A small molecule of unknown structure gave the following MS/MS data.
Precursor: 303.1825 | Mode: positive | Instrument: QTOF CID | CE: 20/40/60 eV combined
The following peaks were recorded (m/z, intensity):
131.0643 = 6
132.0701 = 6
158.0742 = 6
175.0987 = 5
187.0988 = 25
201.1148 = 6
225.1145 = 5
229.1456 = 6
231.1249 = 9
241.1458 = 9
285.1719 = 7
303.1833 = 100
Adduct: [M+H]+
Precursor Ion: C16H23N4O2+
Fragments: 285.1719 C16H21N4O+; 241.1458 C14H17N4+; 231.1249 C12H15N4O+; 229.1456 C13H17N4+; 201.1148 C11H13N4+; 187.0988 C10H11N4+; 175.0987 C9H11N4+; 132.0701 C8H8N2+
Formula: C16H22N4O2
Groups: alcohol; aniline nitrogen; pyridine; morpholine; pyrazole
Smiles: Cc1cnn(-c2cccc(N3CC(CO)OC(C)(C)C3)n2)c1
